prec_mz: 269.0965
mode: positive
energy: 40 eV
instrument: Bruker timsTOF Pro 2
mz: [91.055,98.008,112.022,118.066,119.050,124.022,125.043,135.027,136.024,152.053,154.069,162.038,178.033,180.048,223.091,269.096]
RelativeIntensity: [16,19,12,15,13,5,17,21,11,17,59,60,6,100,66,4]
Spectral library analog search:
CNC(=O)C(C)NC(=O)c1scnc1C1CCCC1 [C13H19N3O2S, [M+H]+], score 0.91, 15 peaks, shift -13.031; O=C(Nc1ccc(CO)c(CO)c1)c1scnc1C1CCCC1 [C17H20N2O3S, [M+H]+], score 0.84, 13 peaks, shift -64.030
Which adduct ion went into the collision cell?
[M+H]+
Formula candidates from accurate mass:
C12H16N2O3S (+4.0 ppm), C11H19Cl2FN2 (-6.4 ppm), C9H20N2O3S2 (-8.6 ppm), C7H14F2N6OS (-9.6 ppm); 28 CHNOPSFCl formulas within 10 ppm
Neutral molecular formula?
C12H16N2O3S
Elemental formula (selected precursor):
C12H17N2O3S+
Assigned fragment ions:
223.091 C11H15N2OS+, 180.048 C9H10NOS+, 162.038 C9H8NS+, 154.069 C8H12NS+, 135.027 C8H7S+
SMILES:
CC(NC(=O)c1scnc1C1CCCC1)C(=O)O
